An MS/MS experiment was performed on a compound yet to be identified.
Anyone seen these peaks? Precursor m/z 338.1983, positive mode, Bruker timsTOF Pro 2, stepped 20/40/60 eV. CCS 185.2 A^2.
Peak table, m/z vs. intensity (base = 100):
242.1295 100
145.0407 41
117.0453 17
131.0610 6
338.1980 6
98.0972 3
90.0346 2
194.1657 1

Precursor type [M+H]+; M(neutral) = 338.1983 - 1.0073 = 337.1910 Da.
Even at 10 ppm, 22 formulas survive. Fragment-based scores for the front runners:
C11H25ClFN9 +1.4 ppm, 85%
C19H23N5O +2.3 ppm, 100%
C11H27N7O3S +4.2 ppm, 61%
C14H23F4N5 +6.1 ppm, 61%
C12H28N5O4P +9.3 ppm, 61%
The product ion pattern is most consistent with C19H23N5O (mass error +2.3 ppm, RDBE 11).
Fragment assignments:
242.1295 C14H16N3O+, loss of C5H8N2
145.0407 C8H5N2O+, loss of C11H19N3
131.0610 C8H7N2+, loss of C11H17N3O
117.0453 C7H5N2+, loss of C12H19N3O
Match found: C19H23N5O / c12cc(C(=O)N3CCCCC3Cn3nc(C)cc3C)ccc1[nH]cn2
